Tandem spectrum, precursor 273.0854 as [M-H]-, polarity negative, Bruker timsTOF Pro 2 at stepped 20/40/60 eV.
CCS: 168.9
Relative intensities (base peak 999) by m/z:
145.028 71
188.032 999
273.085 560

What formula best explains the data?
C12H13F3N2O2
Which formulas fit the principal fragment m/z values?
145.028 C7H4F3-
SMILES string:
C(CC(=O)NC)NC(=O)c1ccc(C(F)(F)F)cc1
